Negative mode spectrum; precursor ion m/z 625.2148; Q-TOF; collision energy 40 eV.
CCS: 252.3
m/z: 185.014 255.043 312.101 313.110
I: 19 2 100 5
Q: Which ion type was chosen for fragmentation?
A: [2M-H]-
Q: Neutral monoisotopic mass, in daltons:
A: 313.1096
Q: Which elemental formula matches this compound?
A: C13H19N3O4S
Q: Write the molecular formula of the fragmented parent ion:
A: C26H37N6O8S2-
Q: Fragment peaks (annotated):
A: 312.101 C13H18N3O4S-
Q: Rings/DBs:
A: 6
